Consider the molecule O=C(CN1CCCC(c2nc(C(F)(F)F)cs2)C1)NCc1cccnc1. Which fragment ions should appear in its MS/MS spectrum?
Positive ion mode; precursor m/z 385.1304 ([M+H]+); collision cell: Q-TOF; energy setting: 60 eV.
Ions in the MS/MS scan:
strong (>30%): 180.011 206.025
medium (5-30%): 96.082 160.003 165.994 166.013 186.019 204.010 220.041 249.068
weak (<5%): 191.002 192.009 200.035 221.038
